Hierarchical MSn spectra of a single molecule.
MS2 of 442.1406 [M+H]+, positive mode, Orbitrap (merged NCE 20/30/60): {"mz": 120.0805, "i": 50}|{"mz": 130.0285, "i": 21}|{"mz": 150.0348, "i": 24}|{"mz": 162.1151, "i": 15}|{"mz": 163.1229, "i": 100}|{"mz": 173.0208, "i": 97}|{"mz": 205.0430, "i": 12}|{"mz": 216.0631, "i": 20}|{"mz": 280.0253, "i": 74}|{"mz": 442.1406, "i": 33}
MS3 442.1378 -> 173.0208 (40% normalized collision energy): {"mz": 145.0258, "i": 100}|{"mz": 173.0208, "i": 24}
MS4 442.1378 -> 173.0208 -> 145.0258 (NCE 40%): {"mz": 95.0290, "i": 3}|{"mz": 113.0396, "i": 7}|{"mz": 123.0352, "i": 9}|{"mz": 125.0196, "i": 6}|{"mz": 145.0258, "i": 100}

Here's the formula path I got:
C20H23F3N3O3S+ -(C12H19N3O2S)-> C8H4F3O+ -(CO)-> C7H4F3+
1. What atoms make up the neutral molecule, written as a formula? C20H22F3N3O3S
2. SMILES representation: c1(C(=O)NCCS(=O)(=O)N2CCN(c3ccccc3)CC2)ccccc1C(F)(F)F
